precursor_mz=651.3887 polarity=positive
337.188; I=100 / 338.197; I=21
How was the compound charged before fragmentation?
[2M+Na]+
What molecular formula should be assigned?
C19H26N2O2
MS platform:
Bruker timsTOF Pro 2
Collision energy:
60 eV
Collision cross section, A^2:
255.2
